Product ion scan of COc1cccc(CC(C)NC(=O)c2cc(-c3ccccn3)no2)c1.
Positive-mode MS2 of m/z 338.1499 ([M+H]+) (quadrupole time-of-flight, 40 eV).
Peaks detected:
77.0389, 2% = C6H5+; 78.0340, 7% = C5H4N+; 91.0546, 13% = C7H7+; 92.0518, 4%; 93.0699, 2% = C7H9+; 105.0449, 7% = C6H5N2+; 117.0449, 5% = C7H5N2+; 121.0651, 100% = C8H9O+; 145.0399, 6% = C8H5N2O+; 147.0557, 3% = C8H7N2O+; 149.0965, 7% = C10H13O+; 173.0346, 4% = C9H5N2O2+; 190.0612, 5% = C9H8N3O2+
CCS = 181.9
